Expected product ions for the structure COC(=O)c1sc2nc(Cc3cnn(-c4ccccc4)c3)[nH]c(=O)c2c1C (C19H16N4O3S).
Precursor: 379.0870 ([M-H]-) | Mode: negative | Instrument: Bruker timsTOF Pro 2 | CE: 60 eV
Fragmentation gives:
ProductMz:
65.9985 105.9760 107.9915 119.9918 135.0024 135.9857 136.9940 155.0614 162.9972 180.0121 189.0131 196.0073 201.0130 216.0237 226.0077 227.0160 247.0183 274.0293 286.0270 292.0542
intensity:
0.044 0.061 0.129 0.046 0.137 0.053 0.210 0.045 0.215 0.048 0.288 0.080 0.142 1.000 0.285 0.367 0.068 0.150 0.080 0.133
ann:
- - - - [C6H3N2S-] - - [C10H7N2-] [C7H3N2OS-] - [C9H5N2OS-] - [C10H5N2OS-] - [C11H4N3OS-] - - [C12H8N3O3S-] - [C16H10N3OS-]
